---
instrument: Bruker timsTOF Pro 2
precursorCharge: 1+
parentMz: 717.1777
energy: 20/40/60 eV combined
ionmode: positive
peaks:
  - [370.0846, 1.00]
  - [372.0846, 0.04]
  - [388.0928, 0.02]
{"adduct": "[2M+Na]+", "formula": "C16H17N3O4S", "precursor_ion": "C32H34N6NaO8S2+"}
